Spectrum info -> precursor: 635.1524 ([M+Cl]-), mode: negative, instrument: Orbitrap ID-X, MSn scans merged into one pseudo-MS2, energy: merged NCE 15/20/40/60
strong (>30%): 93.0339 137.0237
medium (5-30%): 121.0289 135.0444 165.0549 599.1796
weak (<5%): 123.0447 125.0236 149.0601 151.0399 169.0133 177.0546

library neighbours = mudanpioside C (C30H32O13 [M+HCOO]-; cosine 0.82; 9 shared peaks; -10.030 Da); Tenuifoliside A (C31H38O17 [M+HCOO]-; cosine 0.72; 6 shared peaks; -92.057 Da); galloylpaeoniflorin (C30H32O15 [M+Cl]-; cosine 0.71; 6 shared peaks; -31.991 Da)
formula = C30H32O13
precursor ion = C30H32ClO13-
fragments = 165.0549 C9H9O3-, 137.0237 C7H5O3-, 135.0444 C8H7O2-, 121.0289 C7H5O2-, 93.0339 C6H5O-
class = Lipids and lipid-like molecules / Prenol lipids
np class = Terpenoids > Monoterpenoids > Pinane monoterpenoids
smiles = CC12CC3(O)OC(O1)C1(COC(=O)c4ccc(O)cc4)C3CC21OC1OC(COC(=O)c2ccccc2)C(O)C(O)C1O
name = Benzoyloxypaeoniflorin
